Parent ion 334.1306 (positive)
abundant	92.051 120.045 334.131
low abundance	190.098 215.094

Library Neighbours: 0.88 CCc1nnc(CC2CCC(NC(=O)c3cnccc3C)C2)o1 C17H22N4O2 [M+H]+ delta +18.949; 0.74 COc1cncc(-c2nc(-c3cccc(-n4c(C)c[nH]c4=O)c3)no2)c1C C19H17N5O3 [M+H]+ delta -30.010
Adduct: [M+H]+
Candidate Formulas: C15H24FNO2S2 (+0.2 ppm), C9H17FN9O2P (+1.9 ppm), C18H15N5O2 (+2.2 ppm), C10H25ClFN5S2 (+2.8 ppm); 56 CHNOPSFCl formulas within 10 ppm
Formula: C18H15N5O2
Smiles: Cc1ncccc1-c1nc(-c2cccc(-n3c(C)c[nH]c3=O)c2)no1
Instrument: Bruker timsTOF Pro 2
Collision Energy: stepped 20/40/60 eV
Ccs: 188.3
